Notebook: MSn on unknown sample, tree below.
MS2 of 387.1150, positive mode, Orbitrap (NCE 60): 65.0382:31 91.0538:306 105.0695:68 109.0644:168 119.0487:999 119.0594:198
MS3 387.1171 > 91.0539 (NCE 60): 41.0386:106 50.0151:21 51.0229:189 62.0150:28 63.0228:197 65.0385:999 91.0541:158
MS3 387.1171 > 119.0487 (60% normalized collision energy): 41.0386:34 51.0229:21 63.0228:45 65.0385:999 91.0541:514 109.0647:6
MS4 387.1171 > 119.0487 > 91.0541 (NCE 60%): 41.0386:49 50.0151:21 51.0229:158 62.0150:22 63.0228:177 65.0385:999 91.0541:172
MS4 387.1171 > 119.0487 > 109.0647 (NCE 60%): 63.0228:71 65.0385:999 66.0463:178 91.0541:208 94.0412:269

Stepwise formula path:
C23H19N2O2S+ -(C16H12N2O2S)-> C7H7+
C23H19N2O2S+ -(C15H12N2OS)-> C8H7O+ -(CO)-> C7H7+
ADDUCT	[M+H]+
FORMULA	C23H18N2O2S
SMILES	Cc1ccc(C(=O)CSc2nccn(-c3cccc4ccccc34)c2=O)cc1
